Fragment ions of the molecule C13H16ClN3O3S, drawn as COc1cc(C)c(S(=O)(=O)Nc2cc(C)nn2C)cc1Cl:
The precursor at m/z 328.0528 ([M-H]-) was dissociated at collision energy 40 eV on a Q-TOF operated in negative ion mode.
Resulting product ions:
193.017 1.000
140.004 0.573
234.044 0.531
249.067 0.527
179.014 0.251
185.954 0.223
155.998 0.202
178.006 0.196
203.965 0.137
248.060 0.125
154.991 0.115
233.048 0.100
CCS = 173.1
